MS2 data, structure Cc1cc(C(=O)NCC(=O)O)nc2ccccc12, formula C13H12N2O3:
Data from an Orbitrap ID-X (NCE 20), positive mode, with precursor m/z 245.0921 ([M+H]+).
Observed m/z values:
strong (>30%): 160.0759 188.0710 199.0870 245.0923
